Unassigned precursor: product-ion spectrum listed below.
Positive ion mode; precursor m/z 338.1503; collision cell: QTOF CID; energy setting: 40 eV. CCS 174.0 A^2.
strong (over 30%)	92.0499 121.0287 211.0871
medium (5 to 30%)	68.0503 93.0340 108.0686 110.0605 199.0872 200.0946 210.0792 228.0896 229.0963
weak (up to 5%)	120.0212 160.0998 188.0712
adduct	[M+H]+
precursor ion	C19H20N3O3+
formula	C19H19N3O3
smiles	Cc1cccnc1NC(=O)c1cccc(OCc2c(C)noc2C)c1
